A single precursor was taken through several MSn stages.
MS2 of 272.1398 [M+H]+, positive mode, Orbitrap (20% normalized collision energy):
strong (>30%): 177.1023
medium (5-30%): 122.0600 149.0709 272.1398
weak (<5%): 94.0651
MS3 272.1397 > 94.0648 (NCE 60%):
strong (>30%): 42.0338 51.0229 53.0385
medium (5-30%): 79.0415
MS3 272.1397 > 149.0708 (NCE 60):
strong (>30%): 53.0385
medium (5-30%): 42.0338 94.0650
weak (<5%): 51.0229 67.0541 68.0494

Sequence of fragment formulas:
C15H18N3O2+ -(C9H10N2O2)-> C6H8N+
C15H18N3O2+ -(C7H9NO)-> C8H9N2O+
FORMULA	C15H17N3O2
SMILES	CCN(C(=O)c1oc(C2CC2)nc1C)c1ccncc1
